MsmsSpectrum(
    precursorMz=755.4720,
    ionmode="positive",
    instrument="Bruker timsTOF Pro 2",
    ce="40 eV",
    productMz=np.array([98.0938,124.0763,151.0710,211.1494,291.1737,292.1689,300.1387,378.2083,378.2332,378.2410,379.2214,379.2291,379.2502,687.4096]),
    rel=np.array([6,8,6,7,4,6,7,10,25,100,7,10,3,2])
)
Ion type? [2M+H]+. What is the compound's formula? C20H31N3O4. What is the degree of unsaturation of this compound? 7. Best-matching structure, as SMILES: COc1cc(CNC(=O)N2CCC(CN3CCOCC3)CC2)cc(OC)c1. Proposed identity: N-[(3,5-dimethoxyphenyl)methyl]-4-[(morpholin-4-yl)methyl]piperidine-1-carboxamide.
